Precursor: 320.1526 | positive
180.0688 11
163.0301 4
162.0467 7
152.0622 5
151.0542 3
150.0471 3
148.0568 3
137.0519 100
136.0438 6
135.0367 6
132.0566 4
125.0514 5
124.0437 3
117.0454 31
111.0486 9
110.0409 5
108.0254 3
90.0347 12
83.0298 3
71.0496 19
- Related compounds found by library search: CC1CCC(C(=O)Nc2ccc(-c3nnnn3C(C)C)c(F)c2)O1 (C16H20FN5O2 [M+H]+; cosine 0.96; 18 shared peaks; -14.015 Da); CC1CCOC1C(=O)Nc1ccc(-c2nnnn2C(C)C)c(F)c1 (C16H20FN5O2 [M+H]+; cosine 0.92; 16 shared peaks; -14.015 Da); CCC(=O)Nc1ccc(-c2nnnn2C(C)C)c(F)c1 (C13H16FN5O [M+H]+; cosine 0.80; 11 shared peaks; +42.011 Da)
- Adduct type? [M+H]+
- So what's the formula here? C15H18FN5O2
- Substructure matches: amide; benzene ring; aryl fluoride
- SMILES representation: C1CCC(C(=O)Nc2ccc(-c3nnnn3C(C)C)c(F)c2)O1
- Instrument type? Bruker timsTOF Pro 2
- Collision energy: 60 eV
- Collision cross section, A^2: 179.3
